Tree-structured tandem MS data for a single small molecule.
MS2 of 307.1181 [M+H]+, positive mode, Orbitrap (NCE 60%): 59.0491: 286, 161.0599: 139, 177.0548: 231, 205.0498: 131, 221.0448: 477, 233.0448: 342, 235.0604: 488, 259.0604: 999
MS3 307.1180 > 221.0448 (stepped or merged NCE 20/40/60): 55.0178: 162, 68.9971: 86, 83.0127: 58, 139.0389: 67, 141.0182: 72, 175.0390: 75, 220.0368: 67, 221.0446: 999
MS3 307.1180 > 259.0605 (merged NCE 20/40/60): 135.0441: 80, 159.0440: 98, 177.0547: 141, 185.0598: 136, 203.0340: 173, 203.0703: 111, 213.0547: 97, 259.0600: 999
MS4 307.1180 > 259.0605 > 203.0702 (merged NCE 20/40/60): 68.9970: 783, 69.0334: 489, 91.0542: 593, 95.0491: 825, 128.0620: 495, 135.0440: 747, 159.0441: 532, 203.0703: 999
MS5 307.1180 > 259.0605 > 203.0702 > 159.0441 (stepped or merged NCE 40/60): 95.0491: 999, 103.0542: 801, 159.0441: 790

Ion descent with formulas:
C16H19O6+ -(C5H10O)-> C11H9O5+
C16H19O6+ -(C2H8O)-> C14H11O5+ -(C2O2)-> C12H11O3+ -(C2H4O)-> C10H7O2+
Based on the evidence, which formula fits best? C16H18O6
Structure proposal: O1c2cc3oc(CO)cc(=O)c3c(OC)c2CC1C(C)(C)O
Compound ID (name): Cimifugin
Occurrence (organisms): Saposhnikovia divaricata, Ostericum grosseserratum, Actaea elata, among others
